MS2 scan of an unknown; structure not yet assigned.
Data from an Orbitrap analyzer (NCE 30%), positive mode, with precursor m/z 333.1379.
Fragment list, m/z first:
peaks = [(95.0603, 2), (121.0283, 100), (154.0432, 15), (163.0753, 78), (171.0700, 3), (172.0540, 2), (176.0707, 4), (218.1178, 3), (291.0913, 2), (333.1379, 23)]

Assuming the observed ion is [M+H]+, M is 333.1379 - 1.0073 = 332.1306 Da.
A 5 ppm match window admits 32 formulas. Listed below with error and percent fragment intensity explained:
C16H20N4O2S -0.2 ppm, 100%
C15H22ClFN2O3 +1.0 ppm, 97%
C14H22FN2O4P +1.5 ppm, 100%
C13H18F2N4O4 +3.0 ppm, 100%
C13H21FN4O3S -3.7 ppm, 99%
Explained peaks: C16H20N4O2S ties C13H18F2N4O4. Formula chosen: C16H20N4O2S (-0.2 ppm, RDBE 9).
Given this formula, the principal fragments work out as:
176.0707 C10H10NO2+, loss of C6H11N3S
163.0753 C10H11O2+, loss of C6H10N4S
154.0432 C6H8N3S+, loss of C10H13NO2
121.0283 C7H5O2+, loss of C9H16N4S
Observed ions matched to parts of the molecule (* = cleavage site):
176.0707 *NC(=O)c1ccc(OC(C)C)cc1
163.0753 *C(=O)c1ccc(OC(C)C)cc1
154.0432 *C1CN(c2nnc(C)s2)C1
121.0283 *Oc1ccc(C(*)=O)cc1
The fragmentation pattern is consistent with Cc1nnc(N2CC(NC(=O)c3ccc(OC(C)C)cc3)C2)s1, formula C16H20N4O2S.
